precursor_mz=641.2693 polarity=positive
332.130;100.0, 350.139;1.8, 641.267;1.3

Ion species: [2M+Na]+
What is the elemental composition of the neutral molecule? C16H23NO3S
MS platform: Bruker timsTOF Pro 2
Energy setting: 20 eV
Collision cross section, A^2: 275.4
